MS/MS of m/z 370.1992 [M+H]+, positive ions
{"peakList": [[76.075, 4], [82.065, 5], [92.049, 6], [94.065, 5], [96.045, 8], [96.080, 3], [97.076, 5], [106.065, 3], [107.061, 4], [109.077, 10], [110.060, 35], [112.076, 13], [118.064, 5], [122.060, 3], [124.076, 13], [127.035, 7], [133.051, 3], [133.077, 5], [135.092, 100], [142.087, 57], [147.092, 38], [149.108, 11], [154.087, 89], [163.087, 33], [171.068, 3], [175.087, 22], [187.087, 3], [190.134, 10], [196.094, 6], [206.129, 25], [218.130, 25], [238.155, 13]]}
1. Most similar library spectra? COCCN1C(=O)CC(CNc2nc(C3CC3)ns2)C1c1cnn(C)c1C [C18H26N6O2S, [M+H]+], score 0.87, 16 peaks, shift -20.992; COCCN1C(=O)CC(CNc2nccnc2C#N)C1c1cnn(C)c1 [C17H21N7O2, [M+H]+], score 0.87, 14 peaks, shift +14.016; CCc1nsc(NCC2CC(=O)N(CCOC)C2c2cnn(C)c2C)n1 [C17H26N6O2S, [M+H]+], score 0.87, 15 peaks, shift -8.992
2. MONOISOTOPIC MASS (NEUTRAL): 369.1913
3. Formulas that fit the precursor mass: C15H32FN3O2S2 (-0.2 ppm), C18H23N7O2 (+1.6 ppm), C23H28FNS (-2.0 ppm), C15H29F2N3O3S (+5.8 ppm), C12H28ClN7O4 (+7.6 ppm); 48 CHNOPSFCl formulas within 10 ppm
4. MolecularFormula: C18H23N7O2
5. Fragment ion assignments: 154.087 C8H12NO2+, 147.092 C9H11N2+, 142.087 C7H12NO2+, 135.092 C8H11N2+, 110.060 C6H8NO+
6. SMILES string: COCCN1C(=O)CC(CNc2cnc(C#N)cn2)C1c1cnn(C)c1C
7. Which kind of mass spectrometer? Bruker timsTOF Pro 2
8. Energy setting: 40 eV
9. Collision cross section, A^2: 191.9
